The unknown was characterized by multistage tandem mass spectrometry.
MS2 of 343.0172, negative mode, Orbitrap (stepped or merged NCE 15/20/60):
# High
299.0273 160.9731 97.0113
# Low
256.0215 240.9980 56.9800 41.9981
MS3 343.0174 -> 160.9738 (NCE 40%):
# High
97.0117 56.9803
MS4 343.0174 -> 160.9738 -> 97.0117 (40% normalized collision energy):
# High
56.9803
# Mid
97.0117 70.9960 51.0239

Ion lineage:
C11H11N4O5S2- -(C6H6N4O3)-> C5H5O2S2- -(O2S)-> C5H5S-
1. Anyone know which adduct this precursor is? [M-H]-
2. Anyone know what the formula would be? C11H12N4O5S2
3. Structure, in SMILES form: Cc1cc(S(=O)(=O)Nc2cnn(CC(N)=O)c2)sc1C(=O)O
4. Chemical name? 5-{[1-(carbamoylmethyl)-1H-pyrazol-4-yl]sulfamoyl}-3-methylthiophene-2-carboxylic acid
